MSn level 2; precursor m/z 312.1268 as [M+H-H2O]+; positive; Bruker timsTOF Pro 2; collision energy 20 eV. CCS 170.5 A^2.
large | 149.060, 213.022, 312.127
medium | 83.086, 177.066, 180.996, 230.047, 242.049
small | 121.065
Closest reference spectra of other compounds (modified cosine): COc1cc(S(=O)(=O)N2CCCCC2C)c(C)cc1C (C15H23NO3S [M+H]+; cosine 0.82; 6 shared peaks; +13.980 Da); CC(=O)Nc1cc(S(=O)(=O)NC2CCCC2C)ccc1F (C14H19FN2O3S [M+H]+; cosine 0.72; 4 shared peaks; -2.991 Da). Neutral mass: 329.1297. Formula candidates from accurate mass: C14H21FN3O3P (-1.1 ppm), C15H23NO5S (+1.2 ppm), C12H27NO5S2 (-9.0 ppm); 44 CHNOPSFCl formulas within 10 ppm. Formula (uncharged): C15H23NO5S. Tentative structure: O=C(OC)c1cccc(S(=O)(=O)NC(C)(C)C(C)(C)O)c1C.
